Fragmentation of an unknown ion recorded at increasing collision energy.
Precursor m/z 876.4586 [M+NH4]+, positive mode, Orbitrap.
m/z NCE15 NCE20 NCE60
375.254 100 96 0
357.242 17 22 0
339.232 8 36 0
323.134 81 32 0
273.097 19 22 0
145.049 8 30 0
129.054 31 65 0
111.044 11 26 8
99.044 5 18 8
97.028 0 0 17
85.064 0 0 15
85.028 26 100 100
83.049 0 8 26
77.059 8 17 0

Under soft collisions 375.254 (C23H35O4+) leads; under hard collisions 85.028 (C4H5O2+) leads.
Question: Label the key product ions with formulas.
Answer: 375.254 C23H35O4+, 357.242 C23H33O3+, 339.232 C23H31O2+, 323.134 C13H23O9+, 273.097 C12H17O7+, 145.049 C6H9O4+, 129.054 C6H9O3+, 111.044 C6H7O2+
Question: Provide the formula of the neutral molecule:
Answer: C42H66O18
Question: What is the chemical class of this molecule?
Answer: Lipids and lipid-like molecules > Steroids and steroid derivatives > Steroid lactones
Question: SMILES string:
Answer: COC1C(O)C(OC2CCC3(C)C(CCC4C3CCC3(C)C(C5=CC(=O)OC5)CCC43O)C2)OC(C)C1OC1OC(COC2OC(CO)C(O)C(O)C2O)C(O)C(O)C1O
Question: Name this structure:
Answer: Thevetin B
